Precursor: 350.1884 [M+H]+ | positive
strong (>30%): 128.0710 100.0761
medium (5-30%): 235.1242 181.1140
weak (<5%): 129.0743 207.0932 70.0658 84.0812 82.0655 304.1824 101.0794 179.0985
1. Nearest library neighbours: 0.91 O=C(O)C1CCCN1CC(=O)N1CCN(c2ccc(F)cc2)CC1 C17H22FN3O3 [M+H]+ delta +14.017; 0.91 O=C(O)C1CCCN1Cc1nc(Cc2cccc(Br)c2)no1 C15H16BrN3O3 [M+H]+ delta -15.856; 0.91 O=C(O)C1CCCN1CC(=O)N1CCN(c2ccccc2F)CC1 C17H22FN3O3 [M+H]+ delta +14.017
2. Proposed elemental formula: C18H24FN3O3
3. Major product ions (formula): 235.1242 C13H16FN2O+, 128.0710 C6H10NO2+, 100.0761 C5H10NO+
4. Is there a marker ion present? 70.0658 = pyrrolinium (proline/pyrrolidine immonium)
5. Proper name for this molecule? (2R)-1-{3-[4-(4-fluorophenyl)piperazin-1-yl]-3-oxopropyl}pyrrolidine-2-carboxylic acid
6. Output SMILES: O=C(O)C1CCCN1CCC(=O)N1CCN(c2ccc(F)cc2)CC1
7. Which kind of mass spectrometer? Bruker timsTOF Pro 2
8. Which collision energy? 40 eV
9. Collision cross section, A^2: 182.8
